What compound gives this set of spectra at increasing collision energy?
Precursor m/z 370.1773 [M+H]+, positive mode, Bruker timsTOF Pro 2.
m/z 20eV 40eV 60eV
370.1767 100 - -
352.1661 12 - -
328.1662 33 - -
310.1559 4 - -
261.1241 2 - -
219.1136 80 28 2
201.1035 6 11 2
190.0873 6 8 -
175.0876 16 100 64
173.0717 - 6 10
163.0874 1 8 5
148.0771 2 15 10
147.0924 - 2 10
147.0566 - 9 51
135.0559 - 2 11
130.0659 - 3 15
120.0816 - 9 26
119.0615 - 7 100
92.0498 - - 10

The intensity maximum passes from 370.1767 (C20H24N3O4+) at low energy to 119.0615 (C7H7N2+) at high energy.
Can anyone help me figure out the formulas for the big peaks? 352.1661 C20H22N3O3+; 328.1662 C18H22N3O3+; 219.1136 C12H15N2O2+; 201.1035 C12H13N2O+; 175.0876 C10H11N2O+; 173.0717 C10H9N2O+; 148.0771 C9H10NO+; 147.0924 C9H11N2+
State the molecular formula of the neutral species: C20H23N3O4
Structure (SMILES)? c1cc(OCC(O)Cn2c(=O)n(CC)c3ccccc32)ccc1NC(C)=O
